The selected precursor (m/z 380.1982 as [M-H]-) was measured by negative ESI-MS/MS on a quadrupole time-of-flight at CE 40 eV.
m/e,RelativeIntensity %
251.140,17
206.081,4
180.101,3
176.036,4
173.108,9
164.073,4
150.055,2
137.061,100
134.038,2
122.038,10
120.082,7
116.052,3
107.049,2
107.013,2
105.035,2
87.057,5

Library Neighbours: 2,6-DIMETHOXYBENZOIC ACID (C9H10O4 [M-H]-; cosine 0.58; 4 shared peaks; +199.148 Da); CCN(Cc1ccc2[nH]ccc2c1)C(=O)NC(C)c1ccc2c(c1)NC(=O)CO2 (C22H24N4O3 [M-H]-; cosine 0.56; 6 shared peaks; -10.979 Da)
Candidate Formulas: C22H27N3O3 (+0.6 ppm), C18H31F3NO2P (+2.7 ppm), C20H32NO4P (-3.7 ppm), C18H33ClFNO4 (-7.2 ppm); 50 CHNOPSFCl formulas within 10 ppm
Formula: C22H27N3O3
Smiles: CCN(Cc1ccc2[nH]ccc2c1)C(=O)NC(C)c1ccc(OC)c(OC)c1
Name: 1-[1-(3,4-dimethoxyphenyl)ethyl]-3-ethyl-3-[(1H-indol-5-yl)methyl]urea
